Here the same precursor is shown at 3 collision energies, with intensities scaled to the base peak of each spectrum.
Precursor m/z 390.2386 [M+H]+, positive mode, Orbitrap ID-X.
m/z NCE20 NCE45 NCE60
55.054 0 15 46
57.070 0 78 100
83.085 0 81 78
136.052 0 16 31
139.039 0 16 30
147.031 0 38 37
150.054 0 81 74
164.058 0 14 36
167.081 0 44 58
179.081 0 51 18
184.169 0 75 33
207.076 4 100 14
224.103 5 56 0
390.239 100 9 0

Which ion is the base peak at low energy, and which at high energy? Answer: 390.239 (C21H32N3O4+) and 57.070 (C4H9+), respectively.
fragments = 224.103 C10H14N3O3+; 207.076 C10H11N2O3+; 184.169 C11H22NO+; 179.081 C9H11N2O2+; 167.081 C8H11N2O2+; 164.058 C8H8N2O2+; 150.054 C8H8NO2+; 147.031 C8H5NO2+
formula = C21H31N3O4
smiles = COc1cc(C=NNC(=O)C2CCC(C(C)(C)C)CC2)ccc1OCC(N)=O
